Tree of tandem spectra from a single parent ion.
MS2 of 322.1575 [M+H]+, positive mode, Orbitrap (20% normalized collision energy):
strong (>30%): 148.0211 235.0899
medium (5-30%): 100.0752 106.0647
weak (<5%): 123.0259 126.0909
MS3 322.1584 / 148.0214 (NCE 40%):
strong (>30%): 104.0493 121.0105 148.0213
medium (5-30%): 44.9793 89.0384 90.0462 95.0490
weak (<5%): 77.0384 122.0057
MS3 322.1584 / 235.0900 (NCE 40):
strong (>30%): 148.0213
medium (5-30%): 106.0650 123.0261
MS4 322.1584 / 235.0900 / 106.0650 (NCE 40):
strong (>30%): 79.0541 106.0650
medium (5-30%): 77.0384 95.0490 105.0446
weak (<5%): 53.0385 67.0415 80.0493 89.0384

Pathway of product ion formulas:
C16H24N3O2S+, minus C8H18N2O2 gives C8H6NS+
C16H24N3O2S+, minus C4H9NO gives C12H15N2OS+, minus C5H7NOS gives C7H8N+
{"formula": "C16H23N3O2S", "smiles": "CCCC(=O)NC(=S)Nc1ccc(CN2CCOCC2)cc1"}
